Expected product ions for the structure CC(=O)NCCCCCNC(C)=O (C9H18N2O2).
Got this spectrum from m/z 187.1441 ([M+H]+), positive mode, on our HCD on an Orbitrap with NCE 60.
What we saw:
41.0385=14 C3H5+
43.0177=19 C2H3O+
60.0442=13 C2H6NO+
69.0696=37 C5H9+
72.0441=3 C3H6NO+
86.0961=100 C5H12N+
